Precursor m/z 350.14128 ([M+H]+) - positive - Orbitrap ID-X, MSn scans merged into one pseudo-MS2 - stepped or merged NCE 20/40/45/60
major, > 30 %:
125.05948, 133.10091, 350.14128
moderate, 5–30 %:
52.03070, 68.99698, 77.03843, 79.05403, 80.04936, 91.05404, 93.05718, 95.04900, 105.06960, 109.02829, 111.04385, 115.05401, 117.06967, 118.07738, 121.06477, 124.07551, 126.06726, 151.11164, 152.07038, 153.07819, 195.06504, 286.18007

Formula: C18H23NO4S
Smiles: COc1cc(NS(=O)(=O)c2c(C)c(C)cc(C)c2C)cc(OC)c1
